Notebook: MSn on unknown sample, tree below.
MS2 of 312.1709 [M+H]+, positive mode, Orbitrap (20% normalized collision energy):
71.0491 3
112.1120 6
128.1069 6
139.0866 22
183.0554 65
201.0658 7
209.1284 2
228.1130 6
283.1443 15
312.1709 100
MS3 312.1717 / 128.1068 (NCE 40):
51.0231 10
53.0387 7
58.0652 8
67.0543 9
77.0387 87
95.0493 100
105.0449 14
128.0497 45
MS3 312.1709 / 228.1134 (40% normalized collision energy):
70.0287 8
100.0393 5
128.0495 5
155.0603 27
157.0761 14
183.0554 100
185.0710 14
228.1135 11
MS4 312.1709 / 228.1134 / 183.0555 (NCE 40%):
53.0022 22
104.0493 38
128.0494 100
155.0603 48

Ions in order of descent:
C18H22N3O2+, minus C11H8N2O gives C7H14NO+
C18H22N3O2+, minus C5H8O gives C13H14N3O+, minus C2H7N gives C11H7N2O+
1. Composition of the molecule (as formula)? C18H21N3O2
2. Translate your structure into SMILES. C(=O)(c1cnc(-c2ccccc2)nc1)N(CC)CC1CCCO1
